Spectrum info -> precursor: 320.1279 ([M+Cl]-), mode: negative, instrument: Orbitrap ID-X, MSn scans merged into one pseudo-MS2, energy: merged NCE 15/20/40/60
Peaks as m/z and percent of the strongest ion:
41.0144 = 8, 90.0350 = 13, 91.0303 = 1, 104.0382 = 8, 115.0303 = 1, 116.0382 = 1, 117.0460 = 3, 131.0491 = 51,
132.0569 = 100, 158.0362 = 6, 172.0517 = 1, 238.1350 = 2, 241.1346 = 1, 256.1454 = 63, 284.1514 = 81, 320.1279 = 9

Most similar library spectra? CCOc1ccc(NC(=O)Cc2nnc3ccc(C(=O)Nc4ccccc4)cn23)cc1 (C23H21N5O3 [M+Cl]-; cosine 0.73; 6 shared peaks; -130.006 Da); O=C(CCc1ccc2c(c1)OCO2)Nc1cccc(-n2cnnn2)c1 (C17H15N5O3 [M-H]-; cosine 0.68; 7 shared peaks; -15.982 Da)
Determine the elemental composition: C15H19N5O
MS2 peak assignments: 284.1514 C15H18N5O-; 90.0350 C6H4N-
Present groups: amide, benzene ring
Name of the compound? 2-CYCLOHEXYL-N-[3-(1H-1,2,3,4-TETRAAZOL-1-YL)PHENYL]ACETAMIDE
Q: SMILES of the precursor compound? O=C(CC1CCCCC1)Nc1cccc(-n2cnnn2)c1
